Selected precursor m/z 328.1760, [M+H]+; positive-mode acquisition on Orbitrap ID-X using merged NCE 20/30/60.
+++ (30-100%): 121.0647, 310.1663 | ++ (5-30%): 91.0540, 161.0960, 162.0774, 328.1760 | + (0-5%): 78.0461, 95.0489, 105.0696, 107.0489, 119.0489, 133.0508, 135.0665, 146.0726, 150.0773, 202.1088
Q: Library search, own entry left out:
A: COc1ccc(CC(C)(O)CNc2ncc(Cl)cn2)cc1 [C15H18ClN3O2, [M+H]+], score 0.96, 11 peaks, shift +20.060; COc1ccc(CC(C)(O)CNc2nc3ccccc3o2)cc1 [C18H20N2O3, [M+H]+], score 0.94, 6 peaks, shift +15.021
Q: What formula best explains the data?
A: C17H21N5O2
Q: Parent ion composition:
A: C17H22N5O2+
Q: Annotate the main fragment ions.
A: 310.1663 C17H20N5O+; 162.0774 C7H8N5+; 161.0960 C11H13O+; 121.0647 C8H9O+; 91.0540 C7H7+
Q: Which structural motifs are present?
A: alcohol; methoxy; benzene ring; imidazole; pyrimidine
Q: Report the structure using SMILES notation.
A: COc1ccc(CC(C)(O)CNc2ncnc3c2ncn3C)cc1
